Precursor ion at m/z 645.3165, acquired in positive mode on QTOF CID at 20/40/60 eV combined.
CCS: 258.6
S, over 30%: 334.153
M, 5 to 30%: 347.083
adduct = [2M+Na]+
neutral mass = 311.1634
formula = C18H21N3O2
fragments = 334.153 C18H21N3NaO2+
